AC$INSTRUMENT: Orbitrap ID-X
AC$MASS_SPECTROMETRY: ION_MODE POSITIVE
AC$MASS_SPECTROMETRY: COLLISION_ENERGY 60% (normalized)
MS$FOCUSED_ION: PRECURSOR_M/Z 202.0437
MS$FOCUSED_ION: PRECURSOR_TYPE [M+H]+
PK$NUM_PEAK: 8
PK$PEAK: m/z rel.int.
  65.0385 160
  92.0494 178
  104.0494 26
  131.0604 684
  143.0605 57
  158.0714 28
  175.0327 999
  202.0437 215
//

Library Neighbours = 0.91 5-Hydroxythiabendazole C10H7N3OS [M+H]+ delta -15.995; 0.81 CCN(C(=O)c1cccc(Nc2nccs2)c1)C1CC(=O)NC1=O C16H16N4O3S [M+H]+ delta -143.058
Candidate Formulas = C4H6F3N3O3 (+1.5 ppm), C10H7N3S (+1.8 ppm), C9H9ClFNO (+3.7 ppm), C8H9FNO2P (+4.6 ppm); 7 CHNOPSFCl formulas within 5 ppm
Formula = C10H7N3S
Precursor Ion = C10H8N3S+
Smiles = c1ccc2[nH]c(-c3cscn3)nc2c1
Name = thiabendazole
